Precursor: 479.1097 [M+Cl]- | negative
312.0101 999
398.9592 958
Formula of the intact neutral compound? C24H25FO5S. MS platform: Orbitrap ID-X. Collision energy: NCE 60.
